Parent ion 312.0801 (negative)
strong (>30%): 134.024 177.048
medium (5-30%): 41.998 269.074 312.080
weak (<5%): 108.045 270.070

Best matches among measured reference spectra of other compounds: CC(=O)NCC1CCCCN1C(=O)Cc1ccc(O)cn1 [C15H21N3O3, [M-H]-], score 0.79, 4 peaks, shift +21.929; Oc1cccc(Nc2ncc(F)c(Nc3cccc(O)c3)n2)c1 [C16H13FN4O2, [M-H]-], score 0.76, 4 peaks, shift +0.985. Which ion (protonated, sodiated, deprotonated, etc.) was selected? [M-H]-. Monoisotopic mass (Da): 313.0885. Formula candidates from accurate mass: C9H18ClFN5O2P (+1.0 ppm), C15H17ClFNO3 (-2.3 ppm), C16H15N3O2S (-3.6 ppm); 26 CHNOPSFCl formulas within 5 ppm. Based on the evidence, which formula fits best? C16H15N3O2S. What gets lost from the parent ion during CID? CHNO (isocyanic acid) to 269.074. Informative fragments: 41.998 = cyanate. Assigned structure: Cc1cc(C)c2c(N)c(C(=O)Nc3cccc(O)c3)sc2n1. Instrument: Orbitrap ID-X. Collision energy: NCE 30.
